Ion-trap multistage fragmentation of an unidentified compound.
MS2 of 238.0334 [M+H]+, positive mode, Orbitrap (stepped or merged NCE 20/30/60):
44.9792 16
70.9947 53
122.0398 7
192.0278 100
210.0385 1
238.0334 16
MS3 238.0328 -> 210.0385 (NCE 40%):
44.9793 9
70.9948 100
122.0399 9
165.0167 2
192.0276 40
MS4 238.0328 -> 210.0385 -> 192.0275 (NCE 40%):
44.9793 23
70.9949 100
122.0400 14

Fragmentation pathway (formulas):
C11H9FNO2S+ -(CO)-> C10H9FNOS+ -(H2O)-> C10H7FNS+
Best-fit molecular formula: C11H8FNO2S
Q: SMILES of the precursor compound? O=C(O)Cc1csc(-c2ccc(F)cc2)n1
